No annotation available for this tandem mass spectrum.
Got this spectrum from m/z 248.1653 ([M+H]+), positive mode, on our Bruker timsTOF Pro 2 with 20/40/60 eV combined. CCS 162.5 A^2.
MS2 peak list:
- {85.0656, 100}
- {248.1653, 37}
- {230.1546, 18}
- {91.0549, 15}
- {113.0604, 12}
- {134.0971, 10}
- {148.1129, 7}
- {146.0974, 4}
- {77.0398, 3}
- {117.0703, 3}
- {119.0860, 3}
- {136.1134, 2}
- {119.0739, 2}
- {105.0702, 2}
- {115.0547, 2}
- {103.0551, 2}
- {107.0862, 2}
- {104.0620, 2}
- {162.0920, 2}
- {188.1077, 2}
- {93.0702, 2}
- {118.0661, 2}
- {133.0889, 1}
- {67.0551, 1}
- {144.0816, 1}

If [M+H]+ is correct, the neutral compound is 248.1653 - 1.0073 = 247.1580 Da.
5 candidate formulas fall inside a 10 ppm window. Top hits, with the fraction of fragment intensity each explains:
C8H21N7S +0.4 ppm, 2%
C12H22FNO3 -1.4 ppm, 69%
C15H21NO2 +3.2 ppm, 100%
C10H22ClN5 +6.7 ppm, 2%
C8H18FN7O +9.5 ppm, 84%
Flag: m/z 113.0604 has no C8H18FN7O-derived formula; C15H21NO2 gives C6H9O2+.
The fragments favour C15H21NO2 (+3.2 ppm; RDBE 6).
Fragment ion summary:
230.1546 C15H20NO+, loss of water (H2O)
148.1129 C10H14N+, loss of C5H8O2
146.0974 C10H12N+, loss of C5H10O2
134.0971 C9H12N+, loss of C6H10O2
113.0604 C6H9O2+, loss of C9H13N
91.0549 C7H7+, loss of C8H15NO2; benzyl/tropylium
85.0656 C5H9O+, loss of C10H13NO
Assign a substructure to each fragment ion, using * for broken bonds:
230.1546 *CCC(C)(C*)C(=O)Nc1ccc(C)c(CC)c1
134.0971 *Nc1ccc(C)c(CC)c1
113.0604 *C(=O)C1(C)CCOC1
91.0549 *c1ccc(C)c(*)c1
The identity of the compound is CCc1cc(NC(=O)C2(C)CCOC2)ccc1C, formula C15H21NO2.
The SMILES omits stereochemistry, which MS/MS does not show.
